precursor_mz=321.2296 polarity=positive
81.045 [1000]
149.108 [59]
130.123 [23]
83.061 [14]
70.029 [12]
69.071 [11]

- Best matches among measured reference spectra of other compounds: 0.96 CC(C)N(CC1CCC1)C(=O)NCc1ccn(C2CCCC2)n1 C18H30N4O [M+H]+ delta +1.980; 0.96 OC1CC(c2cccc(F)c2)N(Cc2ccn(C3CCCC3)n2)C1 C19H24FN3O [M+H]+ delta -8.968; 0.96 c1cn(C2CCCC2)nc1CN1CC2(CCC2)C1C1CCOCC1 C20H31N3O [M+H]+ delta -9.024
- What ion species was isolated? [M+H]+
- Formulas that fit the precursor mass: C14H29FN4O3 (-0.1 ppm), C17H28N4O2 (+3.4 ppm), C17H36OS2 (+4.9 ppm); 12 CHNOPSFCl formulas within 10 ppm
- Formula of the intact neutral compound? C17H28N4O2
- Putative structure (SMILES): CCC1(C)CN(C(=O)NCc2ccn(C3CCCC3)n2)CCO1
- Instrument: Bruker timsTOF Pro 2
- Collision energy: 60 eV
